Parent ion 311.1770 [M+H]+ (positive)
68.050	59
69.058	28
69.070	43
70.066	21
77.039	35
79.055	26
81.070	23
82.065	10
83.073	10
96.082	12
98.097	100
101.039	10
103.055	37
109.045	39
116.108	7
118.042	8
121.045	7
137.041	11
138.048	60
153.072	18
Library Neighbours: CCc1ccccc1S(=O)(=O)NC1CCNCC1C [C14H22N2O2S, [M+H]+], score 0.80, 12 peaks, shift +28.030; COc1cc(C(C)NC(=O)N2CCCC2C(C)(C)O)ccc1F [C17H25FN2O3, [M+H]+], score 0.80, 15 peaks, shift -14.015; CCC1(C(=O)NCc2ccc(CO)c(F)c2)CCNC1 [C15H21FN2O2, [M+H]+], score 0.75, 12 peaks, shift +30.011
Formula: C16H23FN2O3
Fragments: 138.048 C8H7FO+; 109.045 C7H6F+; 98.097 C6H12N+; 69.070 C5H9+; 68.050 C4H6N+
Diagnostic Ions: 109.045 = fluorobenzyl; 70.066 = pyrrolinium (proline/pyrrolidine immonium)
Smiles: COc1cc(CCNC(=O)N2CCC(C(C)O)C2)ccc1F
Name: N-[2-(4-fluoro-3-methoxyphenyl)ethyl]-3-(1-hydroxyethyl)pyrrolidine-1-carboxamide
Instrument: Bruker timsTOF Pro 2
Collision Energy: 60 eV
Ccs: 167.3
